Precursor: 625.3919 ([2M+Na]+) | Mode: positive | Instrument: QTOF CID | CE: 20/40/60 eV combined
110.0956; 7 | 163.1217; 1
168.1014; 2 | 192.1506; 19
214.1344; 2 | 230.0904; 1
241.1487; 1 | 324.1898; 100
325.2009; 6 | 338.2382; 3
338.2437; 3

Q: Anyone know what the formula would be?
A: C15H23N7
Q: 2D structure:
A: Cc1cnn(CC2CCCCN2Cc2nnnn2C2CC2)c1
Q: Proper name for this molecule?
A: 1-[(1-cyclopropyl-1H-1,2,3,4-tetrazol-5-yl)methyl]-2-[(4-methyl-1H-pyrazol-1-yl)methyl]piperidine
